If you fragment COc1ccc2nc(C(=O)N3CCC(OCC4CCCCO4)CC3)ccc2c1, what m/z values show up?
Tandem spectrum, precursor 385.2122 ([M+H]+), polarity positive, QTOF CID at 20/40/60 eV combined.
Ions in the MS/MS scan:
# short, up to 5%
176.071, 143.037 [C9H5NO+], 215.082 [C12H11N2O2+]
# medium, 5 to 30%
186.056 [C11H8NO2+]
# tall, over 30%
158.061 [C10H8NO+], 385.213 [C22H29N2O4+], 269.130 [C16H17N2O2+]
Collision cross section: 189.3
